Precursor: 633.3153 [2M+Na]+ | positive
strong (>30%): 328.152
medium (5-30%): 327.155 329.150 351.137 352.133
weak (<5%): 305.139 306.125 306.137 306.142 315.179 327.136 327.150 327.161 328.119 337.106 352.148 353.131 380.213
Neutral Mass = 305.1627
Formula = C17H23NO4
Precursor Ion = C34H46N2NaO8+
Fragments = 328.152 C17H23NNaO4+
Instrument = Bruker timsTOF Pro 2
Collision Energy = 20 eV
Ccs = 240.8
